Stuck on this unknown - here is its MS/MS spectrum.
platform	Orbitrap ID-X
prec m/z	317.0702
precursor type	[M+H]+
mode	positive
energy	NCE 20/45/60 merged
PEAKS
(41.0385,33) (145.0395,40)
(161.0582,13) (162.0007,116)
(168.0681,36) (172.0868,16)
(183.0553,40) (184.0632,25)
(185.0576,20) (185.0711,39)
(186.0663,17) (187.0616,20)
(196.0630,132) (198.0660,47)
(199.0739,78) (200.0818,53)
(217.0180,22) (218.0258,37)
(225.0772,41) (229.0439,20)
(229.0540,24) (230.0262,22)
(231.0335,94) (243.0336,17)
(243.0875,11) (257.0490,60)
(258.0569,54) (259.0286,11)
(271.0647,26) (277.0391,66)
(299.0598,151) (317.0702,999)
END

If [M+H]+ is correct, the neutral compound is 317.0702 - 1.0073 = 316.0629 Da.
Mass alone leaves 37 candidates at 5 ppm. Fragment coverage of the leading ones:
C14H12N4O3S -0.3 ppm, 97%
C8H11F3N4O6 -0.5 ppm, 52%
C14H9F5N2O -1.8 ppm, 50%
C11H10F2N4O5 +3.2 ppm, 50%
C7H15ClFN6O3P +4.2 ppm, 53%
On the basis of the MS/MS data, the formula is C14H12N4O3S (-0.3 ppm; 11 rings and double bonds).
Annotated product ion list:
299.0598 C14H11N4O2S+, loss of water (H2O)
277.0391 C11H9N4O3S+, loss of C3H4
257.0490 C12H9N4OS+, loss of acetic acid (C2H4O2)
231.0335 C10H7N4OS+, loss of C4H6O2
225.0772 C12H9N4O+, loss of C2H4O2S
41.0385 C3H5+, loss of C11H8N4O3S
Bond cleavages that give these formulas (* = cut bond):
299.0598 *C(=O)CSc1nnc2n(CC=C)c(=O)c3ccccc3n12
277.0391 *n1c(=O)c2ccccc2n2c(SCC(=O)O)nnc12
257.0490 *Sc1nnc2n(CC=C)c(=O)c3ccccc3n12
225.0772 *c1nnc2n(CC=C)c(=O)c3ccccc3n12
Conclusion: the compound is C=CCn1c(=O)c2ccccc2n2c(SCC(=O)O)nnc12, formula C14H12N4O3S.
